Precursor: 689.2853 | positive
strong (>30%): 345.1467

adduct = [2M+H]+
formula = C19H16N6O
fragments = 345.1467 C19H17N6O+
smiles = Cn1ccnc1-c1cccc(NC(=O)c2cccc(-c3ncn[nH]3)c2)c1
instrument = Bruker timsTOF Pro 2
collision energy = stepped 20/40/60 eV
ccs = 256.4
